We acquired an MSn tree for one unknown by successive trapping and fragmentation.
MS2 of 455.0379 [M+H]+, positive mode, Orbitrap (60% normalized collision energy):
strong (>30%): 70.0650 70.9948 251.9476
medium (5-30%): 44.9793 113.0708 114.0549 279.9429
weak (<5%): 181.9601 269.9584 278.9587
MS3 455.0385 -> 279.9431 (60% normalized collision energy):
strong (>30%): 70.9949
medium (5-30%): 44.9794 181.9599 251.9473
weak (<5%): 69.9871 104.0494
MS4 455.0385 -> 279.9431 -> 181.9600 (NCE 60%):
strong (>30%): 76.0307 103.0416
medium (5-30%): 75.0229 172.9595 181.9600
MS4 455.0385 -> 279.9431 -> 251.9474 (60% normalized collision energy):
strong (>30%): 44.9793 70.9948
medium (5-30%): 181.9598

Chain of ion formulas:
C17H20BrN4O4S+ -(C6H13N3O3)-> C11H7BrNOS+ -(CO)-> C10H7BrNS+
Identify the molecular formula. C17H19BrN4O4S
Deduced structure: NC(=O)NCCCC(NC(=O)Cc1csc(-c2cccc(Br)c2)n1)C(=O)O
